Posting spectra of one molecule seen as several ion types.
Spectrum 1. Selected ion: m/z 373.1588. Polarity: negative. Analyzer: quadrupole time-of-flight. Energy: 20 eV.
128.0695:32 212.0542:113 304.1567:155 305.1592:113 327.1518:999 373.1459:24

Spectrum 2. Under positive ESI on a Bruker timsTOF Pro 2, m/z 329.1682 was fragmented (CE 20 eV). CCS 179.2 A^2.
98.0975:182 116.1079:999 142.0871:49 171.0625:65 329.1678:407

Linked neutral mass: 328.1606 from 373.1588 as [M+HCOO]-; 328.1609 from 329.1682 as [M+H]+
Formula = C16H22F2N2O3
Fragments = from the [M+HCOO]- precursor, 327.1518 C16H21F2N2O3-, 212.0542 C10H8F2NO2-
Smiles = CC1CN(C(=O)NCc2cccc(OCC(F)F)c2)CC(C)O1
Name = N-{[3-(2,2-difluoroethoxy)phenyl]methyl}-2,6-dimethylmorpholine-4-carboxamide
